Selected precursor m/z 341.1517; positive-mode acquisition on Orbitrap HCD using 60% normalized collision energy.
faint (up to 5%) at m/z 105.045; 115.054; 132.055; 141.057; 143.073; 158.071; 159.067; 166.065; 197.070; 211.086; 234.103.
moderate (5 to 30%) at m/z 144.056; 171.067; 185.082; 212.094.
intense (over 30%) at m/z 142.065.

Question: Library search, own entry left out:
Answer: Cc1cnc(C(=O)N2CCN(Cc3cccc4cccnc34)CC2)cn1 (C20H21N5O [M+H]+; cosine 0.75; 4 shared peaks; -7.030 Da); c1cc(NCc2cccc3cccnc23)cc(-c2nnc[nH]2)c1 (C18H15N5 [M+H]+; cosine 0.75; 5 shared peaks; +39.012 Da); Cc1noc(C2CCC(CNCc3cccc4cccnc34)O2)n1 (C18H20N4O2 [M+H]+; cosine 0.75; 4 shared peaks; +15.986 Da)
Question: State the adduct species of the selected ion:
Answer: [M+H]+
Question: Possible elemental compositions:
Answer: C13H22F2N2O6 (-0.5 ppm), C20H16N6 (+2.3 ppm), C12H17F5N6 (+2.8 ppm); 29 CHNOPSFCl formulas within 5 ppm
Question: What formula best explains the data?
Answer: C20H16N6
Question: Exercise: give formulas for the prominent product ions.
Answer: 212.094 C11H10N5+; 143.073 C10H9N+; 142.065 C10H8N+
Question: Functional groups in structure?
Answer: benzene ring, pyridine, imidazole, pyrazole
Question: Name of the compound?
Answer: NVP-BVU972
Question: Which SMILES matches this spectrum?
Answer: Cn1cc(-c2ccc3ncc(Cc4ccc5ncccc5c4)n3n2)cn1
